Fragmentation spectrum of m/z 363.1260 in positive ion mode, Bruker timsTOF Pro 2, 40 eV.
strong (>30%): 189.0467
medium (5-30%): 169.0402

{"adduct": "[M+H]+", "formula": "C20H15FN4O2", "groups": "amide, nitrile, benzene ring, pyridine, aryl fluoride", "smiles": "N#Cc1ccc(CCNC(=O)C(=O)Nc2cnc3c(F)cccc3c2)cc1"}
